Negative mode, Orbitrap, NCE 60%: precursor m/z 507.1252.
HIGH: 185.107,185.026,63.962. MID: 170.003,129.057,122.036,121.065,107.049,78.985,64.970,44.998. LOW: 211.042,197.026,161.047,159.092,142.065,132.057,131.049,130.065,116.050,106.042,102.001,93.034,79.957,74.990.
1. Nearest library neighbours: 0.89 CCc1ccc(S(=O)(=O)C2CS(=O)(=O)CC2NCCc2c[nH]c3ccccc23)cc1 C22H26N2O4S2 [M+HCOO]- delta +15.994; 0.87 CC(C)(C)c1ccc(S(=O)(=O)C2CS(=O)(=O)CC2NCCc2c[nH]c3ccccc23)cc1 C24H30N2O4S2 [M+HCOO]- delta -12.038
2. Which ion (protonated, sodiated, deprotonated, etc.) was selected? [M+HCOO]-
3. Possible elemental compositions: C19H30ClF3O3S2 (-1.5 ppm), C16H22F4N2O9 (+1.8 ppm), C19H28Cl2N4O3S (+2.3 ppm), C22H26N2O5S2 (-2.8 ppm), C11H23ClF4N6O7 (+3.7 ppm); 177 CHNOPSFCl formulas within 5 ppm
4. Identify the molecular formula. C22H26N2O5S2
5. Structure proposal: COc1ccc(S(=O)(=O)C2CS(=O)(=O)CC2NCCc2c[nH]c3ccccc23)cc1C
